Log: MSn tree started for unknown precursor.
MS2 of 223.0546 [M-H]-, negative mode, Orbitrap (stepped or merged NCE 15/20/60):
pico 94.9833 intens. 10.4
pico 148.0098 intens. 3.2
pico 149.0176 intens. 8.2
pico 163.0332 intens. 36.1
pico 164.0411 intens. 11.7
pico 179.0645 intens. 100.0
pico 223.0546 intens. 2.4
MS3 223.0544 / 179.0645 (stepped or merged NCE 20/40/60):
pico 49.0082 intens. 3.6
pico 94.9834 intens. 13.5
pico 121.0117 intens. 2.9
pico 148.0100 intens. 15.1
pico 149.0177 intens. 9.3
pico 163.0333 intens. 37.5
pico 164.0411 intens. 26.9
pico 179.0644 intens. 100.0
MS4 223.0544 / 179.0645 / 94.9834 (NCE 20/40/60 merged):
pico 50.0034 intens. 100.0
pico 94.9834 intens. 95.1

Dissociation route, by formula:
C10H11N2O2S-, minus CO2 gives C9H11N2S-
formula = C10H12N2O2S
smiles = CC(C)c1nn(C)c2sc(C(=O)O)cc12
name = 1-methyl-3-(propan-2-yl)-1H-thieno[2,3-c]pyrazole-5-carboxylic acid
